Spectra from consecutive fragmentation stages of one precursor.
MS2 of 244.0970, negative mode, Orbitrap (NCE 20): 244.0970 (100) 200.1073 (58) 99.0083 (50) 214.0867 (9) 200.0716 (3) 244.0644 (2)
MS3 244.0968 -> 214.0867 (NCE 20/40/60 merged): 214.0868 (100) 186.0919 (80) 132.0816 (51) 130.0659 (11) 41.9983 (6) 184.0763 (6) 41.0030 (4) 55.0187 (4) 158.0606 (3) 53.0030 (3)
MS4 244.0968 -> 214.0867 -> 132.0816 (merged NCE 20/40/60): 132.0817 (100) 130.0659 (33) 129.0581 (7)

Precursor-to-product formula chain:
C14H14NO3- -(CH2O)-> C13H12NO2- -(C4H2O2)-> C9H10N-
Which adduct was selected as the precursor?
[M-H]-
Composition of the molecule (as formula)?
C14H15NO3
Predicted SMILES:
O=C(O)C1CC(=O)N(c2ccc3c(c2)CCC3)C1
